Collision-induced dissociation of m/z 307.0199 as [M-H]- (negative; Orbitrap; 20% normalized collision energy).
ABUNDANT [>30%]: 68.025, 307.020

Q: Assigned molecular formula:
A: C12H13BrN4O
Q: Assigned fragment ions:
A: 68.025 C2H2N3-
Q: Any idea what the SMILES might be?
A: CC(Cn1cncn1)C(=O)Nc1ccc(Br)cc1
